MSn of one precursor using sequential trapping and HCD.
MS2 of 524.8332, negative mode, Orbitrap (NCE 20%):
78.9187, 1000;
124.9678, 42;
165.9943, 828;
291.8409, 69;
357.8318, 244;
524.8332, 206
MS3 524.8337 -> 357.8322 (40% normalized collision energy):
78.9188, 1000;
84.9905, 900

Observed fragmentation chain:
C13H5Br2F6N2O2S- -(C5H4F3NS)-> C8HBr2F3NO2-
1. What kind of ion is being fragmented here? [M-H]-
2. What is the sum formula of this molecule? C13H6Br2F6N2O2S
3. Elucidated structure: Cc1nc(C(F)(F)F)c(C(=O)Nc2c(Br)cc(OC(F)(F)F)cc2Br)s1
4. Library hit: Thifluzamide
